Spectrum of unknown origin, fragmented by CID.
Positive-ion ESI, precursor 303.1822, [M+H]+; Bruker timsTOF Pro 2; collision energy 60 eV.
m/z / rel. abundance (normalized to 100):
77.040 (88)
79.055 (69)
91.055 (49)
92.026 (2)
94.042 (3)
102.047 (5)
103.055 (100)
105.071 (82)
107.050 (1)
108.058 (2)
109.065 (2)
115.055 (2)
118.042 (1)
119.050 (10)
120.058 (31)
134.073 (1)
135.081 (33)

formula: C16H22N4O2
smiles: CCC(=O)Nc1nnn(CCc2ccc(OC)cc2)c1CC
